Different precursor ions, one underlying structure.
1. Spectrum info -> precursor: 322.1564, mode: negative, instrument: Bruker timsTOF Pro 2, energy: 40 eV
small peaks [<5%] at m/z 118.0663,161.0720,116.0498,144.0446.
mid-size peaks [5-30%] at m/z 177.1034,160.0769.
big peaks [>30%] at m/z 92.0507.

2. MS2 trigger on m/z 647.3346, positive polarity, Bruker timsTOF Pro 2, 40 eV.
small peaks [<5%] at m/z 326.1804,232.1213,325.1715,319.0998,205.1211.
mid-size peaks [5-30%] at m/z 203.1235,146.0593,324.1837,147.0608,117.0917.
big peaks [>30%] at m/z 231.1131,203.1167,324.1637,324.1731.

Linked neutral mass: 323.1637 from 322.1564 as [M-H]-, 323.1637 from 647.3346 as [2M+H]+
1. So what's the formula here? C19H21N3O2
2. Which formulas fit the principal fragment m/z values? from the [2M+H]+ precursor, 231.1131 C13H15N2O2+, 203.1167 C12H15N2O+, 146.0593 C9H8NO+
3. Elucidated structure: c1ccccc1NC(=O)C(C)(C)NC(=O)C1CC1c1cccnc1
